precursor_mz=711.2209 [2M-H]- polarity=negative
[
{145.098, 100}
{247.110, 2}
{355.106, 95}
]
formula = C16H21ClN2O5
precursor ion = C32H41Cl2N4O10-
fragments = 355.106 C16H20ClN2O5-; 145.098 C6H13N2O2-
rdbe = 7
smiles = CN(C)CCN(CC(=O)O)C(=O)Cc1cc(Cl)c2c(c1)OCCO2
instrument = Bruker timsTOF Pro 2
collision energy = 40 eV
ccs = 250.0
